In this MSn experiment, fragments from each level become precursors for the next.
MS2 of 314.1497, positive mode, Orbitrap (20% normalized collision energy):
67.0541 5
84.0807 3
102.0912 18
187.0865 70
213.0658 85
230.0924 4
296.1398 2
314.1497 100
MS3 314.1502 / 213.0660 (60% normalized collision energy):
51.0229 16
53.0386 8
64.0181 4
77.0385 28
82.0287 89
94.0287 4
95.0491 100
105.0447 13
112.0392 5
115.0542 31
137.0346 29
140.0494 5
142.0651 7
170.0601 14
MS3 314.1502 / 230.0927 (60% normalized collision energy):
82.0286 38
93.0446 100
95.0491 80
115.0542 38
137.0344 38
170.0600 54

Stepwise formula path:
C17H20N3O3+, minus C5H11NO gives C12H9N2O2+
C17H20N3O3+, minus C5H8O gives C12H12N3O2+
Q: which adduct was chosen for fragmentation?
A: [M+H]+
Q: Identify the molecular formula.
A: C17H19N3O3
Q: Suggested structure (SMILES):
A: O=C(NCC1CC(O)C1)Nc1cccc(Oc2ccccc2)n1
Q: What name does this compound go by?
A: 1-(6-phenoxypyridin-2-yl)-3-{[(1r,3r)-3-hydroxycyclobutyl]methyl}urea
